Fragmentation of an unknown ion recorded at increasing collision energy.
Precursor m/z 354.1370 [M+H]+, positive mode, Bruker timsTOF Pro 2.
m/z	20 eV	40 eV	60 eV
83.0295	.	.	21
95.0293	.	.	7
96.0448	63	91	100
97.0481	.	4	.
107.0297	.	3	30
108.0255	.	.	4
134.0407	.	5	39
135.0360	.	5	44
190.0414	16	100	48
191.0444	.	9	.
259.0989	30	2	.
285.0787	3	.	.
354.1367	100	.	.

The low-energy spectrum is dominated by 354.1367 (C18H17FN5O2+), the high-energy spectrum by 96.0448 (C5H6NO+).
For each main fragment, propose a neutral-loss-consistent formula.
259.0989 C13H12FN4O+; 190.0414 C9H5FN3O+; 96.0448 C5H6NO+
Write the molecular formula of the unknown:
C18H16FN5O2
What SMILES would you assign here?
O=C(c1cnn(-c2ccc(F)cc2)n1)N1CCC(Oc2cccnc2)C1
Assigned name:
3-({1-[2-(4-fluorophenyl)-2H-1,2,3-triazole-4-carbonyl]pyrrolidin-3-yl}oxy)pyridine
